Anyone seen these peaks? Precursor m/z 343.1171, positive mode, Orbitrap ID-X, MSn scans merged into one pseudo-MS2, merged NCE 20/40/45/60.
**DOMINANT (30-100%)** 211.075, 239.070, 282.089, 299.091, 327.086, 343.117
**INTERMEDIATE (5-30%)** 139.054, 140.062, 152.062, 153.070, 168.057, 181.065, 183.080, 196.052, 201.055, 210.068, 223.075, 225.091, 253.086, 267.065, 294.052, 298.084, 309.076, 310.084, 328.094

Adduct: [M+H]+
Formula: C19H18O6
Groups: methoxy; benzene ring
Name: Tetramethylkaempferol
Smiles: COc1ccc(-c2oc3cc(OC)cc(OC)c3c(=O)c2OC)cc1
Main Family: Zingiberaceae
